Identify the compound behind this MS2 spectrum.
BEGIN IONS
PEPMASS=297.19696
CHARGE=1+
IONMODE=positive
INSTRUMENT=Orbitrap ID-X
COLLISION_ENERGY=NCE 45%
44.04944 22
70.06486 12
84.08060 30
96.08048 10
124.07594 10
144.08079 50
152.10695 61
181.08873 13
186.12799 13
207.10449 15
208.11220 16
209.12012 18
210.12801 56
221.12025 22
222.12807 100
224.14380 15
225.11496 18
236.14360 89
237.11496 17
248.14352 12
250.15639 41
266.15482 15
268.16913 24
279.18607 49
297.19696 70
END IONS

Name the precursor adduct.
[M+H]+
Exact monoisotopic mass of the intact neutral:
296.1889
Which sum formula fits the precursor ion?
C19H25N2O+
Fragment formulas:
236.14360 C17H18N+; 222.12807 C16H16N+; 152.10695 C9H14NO+
Assignment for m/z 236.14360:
C17H18N+
Which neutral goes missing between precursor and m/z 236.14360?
C2H7NO
Key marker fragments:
84.08060 = tetrahydropyridinium (piperidine type)
What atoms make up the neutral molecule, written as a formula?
C19H24N2O
How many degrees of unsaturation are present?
9
Assign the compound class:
Alkaloids and derivatives / Eburnan-type alkaloids
Structural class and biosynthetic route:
Alkaloids > Tryptophan alkaloids
Can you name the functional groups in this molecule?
alcohol; tertiary amine; benzene ring; indole; piperidine
Annotation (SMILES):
c12c3n(c4ccccc14)C(O)CC1(CC)CCCN(CC2)C31
Proposed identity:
14-Isoeburnamine
